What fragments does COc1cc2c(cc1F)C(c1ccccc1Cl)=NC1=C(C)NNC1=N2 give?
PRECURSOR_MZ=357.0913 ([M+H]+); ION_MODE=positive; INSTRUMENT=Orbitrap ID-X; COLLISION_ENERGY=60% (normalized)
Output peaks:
177.046	120
202.065	166
230.060	166
238.078	127
246.036	139
259.098	113
279.105	999
289.055	153
